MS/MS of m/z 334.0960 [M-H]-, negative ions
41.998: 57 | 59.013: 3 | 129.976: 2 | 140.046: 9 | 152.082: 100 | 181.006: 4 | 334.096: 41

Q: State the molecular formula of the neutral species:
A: C16H18ClN3O3
Q: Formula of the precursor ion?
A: C16H17ClN3O3-
Q: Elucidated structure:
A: Cc1nn(C)c(C)c1C(=O)NC(CC(=O)O)c1cccc(Cl)c1
Q: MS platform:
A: Orbitrap ID-X
Q: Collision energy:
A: stepped or merged NCE 20/30/60
